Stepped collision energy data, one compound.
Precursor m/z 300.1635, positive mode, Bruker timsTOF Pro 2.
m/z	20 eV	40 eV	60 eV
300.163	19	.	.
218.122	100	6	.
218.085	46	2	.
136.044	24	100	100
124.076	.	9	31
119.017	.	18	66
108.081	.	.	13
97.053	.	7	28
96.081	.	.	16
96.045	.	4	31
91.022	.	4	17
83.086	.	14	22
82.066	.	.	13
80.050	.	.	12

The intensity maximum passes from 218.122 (C10H20NO2S+) at low energy to 136.044 (C4H10NO2S+) at high energy.
State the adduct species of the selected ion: [M+H]+. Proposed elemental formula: C15H25NO3S. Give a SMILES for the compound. C=CCCC(=O)N(C1CCCCC1)C1CCS(=O)(=O)C1.
